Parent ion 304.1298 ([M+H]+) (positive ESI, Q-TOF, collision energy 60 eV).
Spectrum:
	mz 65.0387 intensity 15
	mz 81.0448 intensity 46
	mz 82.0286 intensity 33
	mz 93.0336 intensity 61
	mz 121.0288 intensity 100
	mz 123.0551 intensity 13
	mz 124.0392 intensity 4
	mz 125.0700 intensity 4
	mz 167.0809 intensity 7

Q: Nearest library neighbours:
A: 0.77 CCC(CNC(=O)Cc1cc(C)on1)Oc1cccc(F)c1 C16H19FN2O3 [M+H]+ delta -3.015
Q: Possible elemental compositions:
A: C15H17N3O4 (+2.0 ppm), C9H18N7O3P (+5.4 ppm), C8H22FN5O2S2 (+8.7 ppm); 37 CHNOPSFCl formulas within 10 ppm
Q: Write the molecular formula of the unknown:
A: C15H17N3O4
Q: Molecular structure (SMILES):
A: c1(C)onc(C)c1C(=O)NCCNC(=O)c1ccccc1O
